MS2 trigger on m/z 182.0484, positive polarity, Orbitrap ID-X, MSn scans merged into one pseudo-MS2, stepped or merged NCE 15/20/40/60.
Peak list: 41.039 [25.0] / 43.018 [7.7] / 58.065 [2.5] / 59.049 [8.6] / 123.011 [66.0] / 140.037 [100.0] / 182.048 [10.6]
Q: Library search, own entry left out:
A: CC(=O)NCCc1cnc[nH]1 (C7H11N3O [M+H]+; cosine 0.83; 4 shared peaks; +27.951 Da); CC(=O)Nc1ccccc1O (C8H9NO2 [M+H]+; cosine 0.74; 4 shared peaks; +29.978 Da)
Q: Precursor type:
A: [M+H]+
Q: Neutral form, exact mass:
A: 181.0409
Q: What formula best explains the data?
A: C5H11NO4S
Q: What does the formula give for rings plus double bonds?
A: 1
Q: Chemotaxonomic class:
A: Organic sulfonic acids and derivatives / Organosulfonic acids and derivatives
Q: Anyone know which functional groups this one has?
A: amide, sulfonic acid
Q: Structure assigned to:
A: Acamprosate
Q: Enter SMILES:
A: CC(=O)NCCCS(=O)(=O)O
